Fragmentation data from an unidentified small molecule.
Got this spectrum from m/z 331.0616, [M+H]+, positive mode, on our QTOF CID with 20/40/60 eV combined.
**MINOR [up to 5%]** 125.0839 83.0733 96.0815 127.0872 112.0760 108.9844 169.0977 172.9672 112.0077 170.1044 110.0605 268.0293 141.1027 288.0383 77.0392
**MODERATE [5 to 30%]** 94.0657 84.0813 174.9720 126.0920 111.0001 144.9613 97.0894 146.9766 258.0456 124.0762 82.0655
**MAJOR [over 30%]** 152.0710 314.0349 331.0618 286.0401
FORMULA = C14H16Cl2N2O3
GROUPS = amide; benzene ring; piperidine; aryl chloride
SMILES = N1(C(=O)COc2ccc(Cl)cc2Cl)CCCC(C(N)=O)C1
